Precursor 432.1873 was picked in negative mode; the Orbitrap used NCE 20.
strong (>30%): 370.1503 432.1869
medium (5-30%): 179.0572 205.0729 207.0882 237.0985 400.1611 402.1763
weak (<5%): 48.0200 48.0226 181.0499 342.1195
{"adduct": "[M-H]-", "formula": "C20H27N5O6", "smiles": "COCCn1c(NC(CO)c2ccc(OC)c(OC)c2)nc2c1c(=O)n(C)c(=O)n2C", "name": "Sdz mks 492"}
